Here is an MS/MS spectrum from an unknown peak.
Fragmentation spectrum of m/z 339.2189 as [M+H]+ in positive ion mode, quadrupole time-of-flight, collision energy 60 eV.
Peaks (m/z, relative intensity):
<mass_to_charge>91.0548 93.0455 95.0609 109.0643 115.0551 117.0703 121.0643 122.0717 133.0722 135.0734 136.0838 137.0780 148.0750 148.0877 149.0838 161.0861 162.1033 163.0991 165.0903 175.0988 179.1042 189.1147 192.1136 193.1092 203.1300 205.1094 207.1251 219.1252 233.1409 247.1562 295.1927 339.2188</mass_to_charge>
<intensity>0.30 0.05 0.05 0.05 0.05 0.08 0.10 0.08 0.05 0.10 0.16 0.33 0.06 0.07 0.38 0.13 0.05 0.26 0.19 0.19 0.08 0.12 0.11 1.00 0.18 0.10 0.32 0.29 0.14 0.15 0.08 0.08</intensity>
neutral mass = 338.2107
precursor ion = C20H27N4O+
fragments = 219.1252 C11H15N4O+; 207.1251 C10H15N4O+; 193.1092 C9H13N4O+; 149.0838 C7H9N4+; 91.0548 C7H7+
diagnostic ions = 91.0548 = benzyl/tropylium
formula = C20H26N4O
rdbe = 10
groups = aniline nitrogen; benzene ring; piperidine; morpholine; pyrimidine
smiles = c1ccc(CC2CCN(c3cc(N4CCOCC4)ncn3)CC2)cc1
